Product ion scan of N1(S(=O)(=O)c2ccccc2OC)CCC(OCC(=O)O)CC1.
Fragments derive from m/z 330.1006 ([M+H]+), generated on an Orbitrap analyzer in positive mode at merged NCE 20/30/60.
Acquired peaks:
medium (5 to 30%) | 123.044 [C7H7O2+]
strong (over 30%) | 79.054 [C6H7+] 95.049 [C6H7O+] 171.011 [C7H7O3S+] 189.021 [C7H9O4S+] 200.038 [C8H10NO3S+] 254.085 [C12H16NO3S+]
